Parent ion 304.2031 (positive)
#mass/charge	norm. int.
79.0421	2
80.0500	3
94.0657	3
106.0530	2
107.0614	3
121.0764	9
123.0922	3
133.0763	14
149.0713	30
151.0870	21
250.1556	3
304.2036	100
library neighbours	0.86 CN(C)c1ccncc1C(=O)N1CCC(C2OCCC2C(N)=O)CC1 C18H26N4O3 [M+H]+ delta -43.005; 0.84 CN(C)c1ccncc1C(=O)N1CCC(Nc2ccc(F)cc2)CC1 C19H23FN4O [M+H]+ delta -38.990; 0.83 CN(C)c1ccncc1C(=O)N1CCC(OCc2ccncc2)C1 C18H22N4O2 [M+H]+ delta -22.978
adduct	[M+H]+
neutral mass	303.1947
candidate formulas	C16H30ClNO2 (-2.3 ppm), C17H25N3O2 (+3.8 ppm), C22H25N (-9.5 ppm); 12 CHNOPSFCl formulas within 10 ppm
formula	C17H25N3O2
precursor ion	C17H26N3O2+
fragments	250.1556 C13H20N3O2+; 151.0870 C8H11N2O+; 149.0713 C8H9N2O+; 133.0763 C8H9N2+; 121.0764 C7H9N2+
smiles	CN(C)c1ccncc1C(=O)N1CCCC(OCC2CC2)C1
instrument	Bruker timsTOF Pro 2
collision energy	20/40/60 eV combined
